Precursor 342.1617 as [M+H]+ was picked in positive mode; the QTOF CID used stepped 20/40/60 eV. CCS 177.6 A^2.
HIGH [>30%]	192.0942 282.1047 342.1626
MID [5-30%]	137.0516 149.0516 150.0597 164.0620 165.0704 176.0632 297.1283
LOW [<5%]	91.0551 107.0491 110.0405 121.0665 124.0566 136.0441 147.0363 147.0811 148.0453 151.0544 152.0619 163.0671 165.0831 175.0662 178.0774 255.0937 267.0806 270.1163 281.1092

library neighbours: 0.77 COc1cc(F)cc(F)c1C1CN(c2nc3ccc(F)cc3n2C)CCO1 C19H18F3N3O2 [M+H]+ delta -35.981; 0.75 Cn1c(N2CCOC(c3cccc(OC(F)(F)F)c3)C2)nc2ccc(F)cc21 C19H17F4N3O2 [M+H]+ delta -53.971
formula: C19H20FN3O2
fragments: 282.1047 C16H13FN3O+, 192.0942 C10H11FN3+, 176.0632 C9H7FN3+, 164.0620 C8H7FN3+, 150.0597 C8H7FN2+
smiles: c1cc(C2CN(c3nc4ccc(F)cc4n3C)CCO2)ccc1OC
name: 6-fluoro-2-[2-(4-methoxyphenyl)morpholin-4-yl]-1-methyl-1H-1,3-benzodiazole
